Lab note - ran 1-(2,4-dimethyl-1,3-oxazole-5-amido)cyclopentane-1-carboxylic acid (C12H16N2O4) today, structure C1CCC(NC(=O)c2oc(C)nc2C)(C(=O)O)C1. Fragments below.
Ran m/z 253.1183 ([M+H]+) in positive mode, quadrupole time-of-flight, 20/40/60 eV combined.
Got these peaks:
LARGE, above 30% of base peak: 207.1139 [C11H15N2O2+] 253.1192 [C12H17N2O4+] | MEDIUM, 5-30%: 84.0818 [C5H10N+] 98.0611 [C5H8NO+] 124.0404 [C6H6NO2+] 141.0666 [C6H9N2O2+] | SMALL, below 5%: 96.0456 [C5H6NO+]
Collision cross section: 163.1
